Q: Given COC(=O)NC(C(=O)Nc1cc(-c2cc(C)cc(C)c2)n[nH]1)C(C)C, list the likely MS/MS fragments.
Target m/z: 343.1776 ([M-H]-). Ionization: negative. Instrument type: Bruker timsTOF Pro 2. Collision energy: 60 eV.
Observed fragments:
120.0215 11
186.1038 100
196.0887 7
212.0828 72
CCS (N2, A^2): 206.3
